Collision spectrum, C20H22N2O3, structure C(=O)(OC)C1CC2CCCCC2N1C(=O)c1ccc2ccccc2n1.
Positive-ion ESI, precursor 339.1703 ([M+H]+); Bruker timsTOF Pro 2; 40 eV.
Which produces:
79.0546(5.1%)
107.0863(4.0%)
128.0505(100.0%)
156.0452(13.6%)
199.0873(3.8%)
261.1392(3.5%)
279.1497(9.6%)
